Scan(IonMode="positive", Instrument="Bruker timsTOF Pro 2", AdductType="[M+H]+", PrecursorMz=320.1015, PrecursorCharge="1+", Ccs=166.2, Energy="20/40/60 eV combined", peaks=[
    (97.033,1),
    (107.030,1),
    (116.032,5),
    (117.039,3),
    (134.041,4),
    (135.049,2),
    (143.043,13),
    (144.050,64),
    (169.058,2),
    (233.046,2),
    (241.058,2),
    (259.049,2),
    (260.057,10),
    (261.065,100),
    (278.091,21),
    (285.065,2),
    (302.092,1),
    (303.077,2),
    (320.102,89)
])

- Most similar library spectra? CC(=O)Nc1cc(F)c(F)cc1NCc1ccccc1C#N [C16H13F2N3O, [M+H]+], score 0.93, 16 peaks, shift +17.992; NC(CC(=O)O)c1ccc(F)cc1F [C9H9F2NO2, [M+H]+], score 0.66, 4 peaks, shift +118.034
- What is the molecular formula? C16H12F3N3O
- Annotate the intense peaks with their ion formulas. 278.091 C14H11F3N3+, 261.065 C14H8F3N2+, 260.057 C14H7F3N2+
- functional_groups: amide, aniline nitrogen, nitrile, benzene ring, aryl fluoride
- Compound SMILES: CC(=O)Nc1cc(F)c(F)cc1NCc1cc(F)ccc1C#N
